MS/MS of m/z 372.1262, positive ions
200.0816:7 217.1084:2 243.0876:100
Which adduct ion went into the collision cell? [M+H]+. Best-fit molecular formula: C18H15F2N5O2. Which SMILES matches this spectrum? n1c(-c2cccnc2)ccc(=O)n1CCNC(=O)Nc1ccc(F)cc1F. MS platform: Orbitrap ID-X. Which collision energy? NCE 15%.
